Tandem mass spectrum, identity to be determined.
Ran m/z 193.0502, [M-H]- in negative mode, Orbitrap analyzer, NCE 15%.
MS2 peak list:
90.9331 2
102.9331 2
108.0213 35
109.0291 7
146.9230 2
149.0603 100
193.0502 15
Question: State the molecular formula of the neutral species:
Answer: C10H10O4
Question: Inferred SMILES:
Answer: CC1Oc2ccccc2OC1C(=O)O
Question: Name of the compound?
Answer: 3-methyl-2,3-dihydro-1,4-benzodioxine-2-carboxylic acid
